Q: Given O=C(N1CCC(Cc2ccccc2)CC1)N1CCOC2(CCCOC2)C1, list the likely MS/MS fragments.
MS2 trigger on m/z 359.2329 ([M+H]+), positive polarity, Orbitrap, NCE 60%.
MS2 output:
ABUNDANT (> 30 %):
91.0538
LESS ABUNDANT (5–30 %):
97.0644 117.0695 131.0852
LOW ABUNDANCE (≤ 5 %):
67.0539 69.0695 70.0284 79.0539 81.0695 105.0695 129.0695 202.1223
